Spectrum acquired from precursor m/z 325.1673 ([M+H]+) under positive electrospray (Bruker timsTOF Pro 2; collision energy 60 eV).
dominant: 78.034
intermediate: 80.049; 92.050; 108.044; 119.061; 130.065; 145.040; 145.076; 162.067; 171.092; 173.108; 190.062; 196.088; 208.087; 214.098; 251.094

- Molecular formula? C18H20N4O2
- MS2 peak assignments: 214.098 C12H12N3O+, 173.108 C11H13N2+, 171.092 C11H11N2+, 162.067 C8H8N3O+, 119.061 C7H7N2+, 92.050 C6H6N+, 80.049 C5H6N+, 78.034 C5H4N+
- Contained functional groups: amide; aniline nitrogen; benzene ring; pyridine; piperidine
- Write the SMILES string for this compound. NC(=O)c1ccc(N2CCCCC2)c(NC(=O)c2ccccn2)c1
